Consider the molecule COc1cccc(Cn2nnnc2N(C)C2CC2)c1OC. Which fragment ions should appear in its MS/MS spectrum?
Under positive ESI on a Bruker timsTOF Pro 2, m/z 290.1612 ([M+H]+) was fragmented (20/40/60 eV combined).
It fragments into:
	77.039 (3) "C6H5+"
	91.055 (23) "C7H7+"
	121.066 (2) "C8H9O+"
	135.045 (39) "C8H7O2+"
	136.053 (100)
	151.076 (62) "C9H11O2+"
